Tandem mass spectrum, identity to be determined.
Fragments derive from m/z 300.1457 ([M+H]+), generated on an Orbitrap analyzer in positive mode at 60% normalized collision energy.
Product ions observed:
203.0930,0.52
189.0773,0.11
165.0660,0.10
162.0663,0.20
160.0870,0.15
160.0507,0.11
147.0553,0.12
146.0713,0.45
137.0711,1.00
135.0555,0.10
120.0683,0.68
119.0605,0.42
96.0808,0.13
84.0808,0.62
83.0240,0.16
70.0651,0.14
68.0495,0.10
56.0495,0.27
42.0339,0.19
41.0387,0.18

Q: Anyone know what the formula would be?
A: C15H17N5O2
Q: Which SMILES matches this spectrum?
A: Cc1noc(-c2ccc(N3CCN(C4CC4)C(=O)C3)nc2)n1
